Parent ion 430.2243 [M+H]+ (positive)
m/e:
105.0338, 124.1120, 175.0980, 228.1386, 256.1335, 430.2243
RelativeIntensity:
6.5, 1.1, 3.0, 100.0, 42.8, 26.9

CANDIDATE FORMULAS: C25H27N5O2 (+1.3 ppm), C17H31N7O4S (+2.8 ppm), C15H34ClFN7O2P (-3.2 ppm), C12H29ClF5N9 (+3.6 ppm); 44 CHNOPSFCl formulas within 5 ppm
FORMULA: C25H27N5O2
FRAGMENTS: 256.1335 C16H18NO2+; 228.1386 C15H18NO+; 105.0338 C7H5O+
SMILES: Cn1cnnc1-c1cccc(NC(=O)C2CC3CCCCC3N2C(=O)c2ccccc2)c1
INSTRUMENT: Orbitrap ID-X
COLLISION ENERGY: NCE 20%
